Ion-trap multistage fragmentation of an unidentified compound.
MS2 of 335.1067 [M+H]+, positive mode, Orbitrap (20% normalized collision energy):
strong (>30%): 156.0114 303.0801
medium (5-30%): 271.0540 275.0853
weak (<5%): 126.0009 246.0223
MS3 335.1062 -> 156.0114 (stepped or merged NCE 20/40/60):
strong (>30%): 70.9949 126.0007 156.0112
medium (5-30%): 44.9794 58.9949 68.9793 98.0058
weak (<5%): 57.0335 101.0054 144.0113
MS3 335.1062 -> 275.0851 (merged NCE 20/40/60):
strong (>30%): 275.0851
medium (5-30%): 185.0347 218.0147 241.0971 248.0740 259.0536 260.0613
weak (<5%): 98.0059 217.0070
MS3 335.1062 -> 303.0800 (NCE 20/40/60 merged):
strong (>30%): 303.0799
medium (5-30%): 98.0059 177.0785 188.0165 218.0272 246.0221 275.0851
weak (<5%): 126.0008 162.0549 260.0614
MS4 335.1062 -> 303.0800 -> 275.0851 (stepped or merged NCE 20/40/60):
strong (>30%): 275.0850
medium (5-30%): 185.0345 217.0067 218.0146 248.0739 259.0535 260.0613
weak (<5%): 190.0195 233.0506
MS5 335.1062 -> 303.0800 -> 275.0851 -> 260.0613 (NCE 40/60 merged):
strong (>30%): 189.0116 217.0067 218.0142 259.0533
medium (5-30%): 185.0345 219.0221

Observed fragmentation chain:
C16H19N2O4S+ -(C10H13NO2)-> C6H6NO2S+
C16H19N2O4S+ -(C2H4O2)-> C14H15N2O2S+
C16H19N2O4S+ -(CH4O)-> C15H15N2O3S+ -(CO)-> C14H15N2O2S+ -(CH3)-> C13H12N2O2S+
{"formula": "C16H18N2O4S", "smiles": "COCc1ncsc1C(=O)N1CC(C)Oc2ccc(OC)cc21"}
